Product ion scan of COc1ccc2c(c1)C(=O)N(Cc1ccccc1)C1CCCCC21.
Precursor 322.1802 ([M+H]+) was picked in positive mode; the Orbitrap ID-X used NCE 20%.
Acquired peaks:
91.0540,13 (C7H7+)
230.1177,4 (C14H16NO2+)
244.1331,8 (C15H18NO2+)
322.1799,100 (C21H24NO2+)
